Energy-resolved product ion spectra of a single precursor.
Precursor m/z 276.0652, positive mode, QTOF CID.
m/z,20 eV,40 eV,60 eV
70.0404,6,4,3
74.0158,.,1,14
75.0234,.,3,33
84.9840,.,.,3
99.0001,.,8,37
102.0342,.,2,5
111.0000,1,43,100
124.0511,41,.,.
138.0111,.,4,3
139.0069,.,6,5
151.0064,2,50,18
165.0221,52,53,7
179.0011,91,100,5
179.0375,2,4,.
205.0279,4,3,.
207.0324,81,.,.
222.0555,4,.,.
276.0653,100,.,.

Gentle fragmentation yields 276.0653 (C12H11ClN5O+) as the main ion, while stronger fragmentation makes 111.0000 (C6H4Cl+) the main ion.
1. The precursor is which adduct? [M+H]+
2. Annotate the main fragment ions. 207.0324 C10H8ClN2O+, 179.0011 C8H4ClN2O+, 165.0221 C8H6ClN2+, 151.0064 C7H4ClN2+, 111.0000 C6H4Cl+, 75.0234 C6H3+, 74.0158 C6H2+
3. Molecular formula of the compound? C12H10ClN5O
4. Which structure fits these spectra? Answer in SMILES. Clc1ccccc1-c1noc(CCn2cncn2)n1
5. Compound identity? 3-(2-chlorophenyl)-5-[2-(1H-1,2,4-triazol-1-yl)ethyl]-1,2,4-oxadiazole
